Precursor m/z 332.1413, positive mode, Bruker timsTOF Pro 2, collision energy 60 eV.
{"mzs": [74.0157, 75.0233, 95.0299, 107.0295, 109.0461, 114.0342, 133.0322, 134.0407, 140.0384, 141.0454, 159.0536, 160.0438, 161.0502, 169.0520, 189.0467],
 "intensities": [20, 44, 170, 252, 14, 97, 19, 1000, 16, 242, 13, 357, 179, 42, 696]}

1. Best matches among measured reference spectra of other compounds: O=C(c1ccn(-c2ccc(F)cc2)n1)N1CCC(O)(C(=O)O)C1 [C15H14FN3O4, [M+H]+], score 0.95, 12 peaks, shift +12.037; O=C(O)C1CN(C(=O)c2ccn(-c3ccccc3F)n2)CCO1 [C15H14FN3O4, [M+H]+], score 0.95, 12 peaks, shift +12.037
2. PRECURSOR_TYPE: [M+H]+
3. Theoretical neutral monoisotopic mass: 331.1332
4. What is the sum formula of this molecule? C17H18FN3O3
5. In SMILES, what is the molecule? CC1CC(C(=O)O)CCN1C(=O)c1ccn(-c2ccc(F)cc2)n1
